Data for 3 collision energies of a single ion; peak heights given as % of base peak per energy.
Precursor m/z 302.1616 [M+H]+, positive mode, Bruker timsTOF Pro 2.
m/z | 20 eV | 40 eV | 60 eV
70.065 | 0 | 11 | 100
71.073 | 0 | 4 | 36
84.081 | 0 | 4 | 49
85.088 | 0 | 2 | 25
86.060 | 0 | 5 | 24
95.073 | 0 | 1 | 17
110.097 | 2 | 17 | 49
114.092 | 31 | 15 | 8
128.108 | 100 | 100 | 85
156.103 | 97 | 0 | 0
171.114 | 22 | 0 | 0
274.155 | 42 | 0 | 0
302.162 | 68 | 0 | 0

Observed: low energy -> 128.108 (C7H14NO+) base peak; high energy -> 70.065 (C4H8N+) base peak.
Question: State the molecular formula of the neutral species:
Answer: C15H19N5O2
Question: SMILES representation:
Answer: CC1CN(C(=O)Cn2nnc(-c3ccccc3)n2)CC(C)O1
Question: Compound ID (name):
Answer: 1-(2,6-dimethylmorpholin-4-yl)-2-(5-phenyl-2H-1,2,3,4-tetrazol-2-yl)ethan-1-one
